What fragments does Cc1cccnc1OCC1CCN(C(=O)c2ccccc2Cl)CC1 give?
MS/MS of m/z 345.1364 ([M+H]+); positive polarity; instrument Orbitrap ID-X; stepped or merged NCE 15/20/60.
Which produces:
{"mzs": [138.9943,236.0836,345.1360,110.0597], "intensities": [100,75,11,8], "ion": ["C7H4ClO+","C13H15ClNO+","C19H22ClN2O2+","C6H8NO+"]}
